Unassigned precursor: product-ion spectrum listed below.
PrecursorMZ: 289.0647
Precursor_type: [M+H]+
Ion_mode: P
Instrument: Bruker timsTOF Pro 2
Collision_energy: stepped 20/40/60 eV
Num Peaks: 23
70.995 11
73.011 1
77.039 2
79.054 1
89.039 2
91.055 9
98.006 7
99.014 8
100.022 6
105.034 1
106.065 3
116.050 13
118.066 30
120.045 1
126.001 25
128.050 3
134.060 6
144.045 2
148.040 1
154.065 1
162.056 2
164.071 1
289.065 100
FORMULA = C14H12N2O3S
SMILES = Cc1ncsc1C(=O)N1CC(C(=O)O)c2ccccc21
